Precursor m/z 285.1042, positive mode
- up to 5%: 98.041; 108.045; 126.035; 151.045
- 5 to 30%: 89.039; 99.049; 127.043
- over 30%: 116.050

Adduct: [M+H]+
Formula: C16H13FN2O2
Precursor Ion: C16H14FN2O2+
Fragments: 127.043 C6H6FNO+, 116.050 C8H6N+, 99.049 C5H6FN+, 89.039 C7H5+
Rdbe: 11
Smiles: CC(=O)Nc1ccc(OCc2cccc(C#N)c2)c(F)c1
Instrument: Bruker timsTOF Pro 2
Collision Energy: 40 eV
Ccs: 157.8
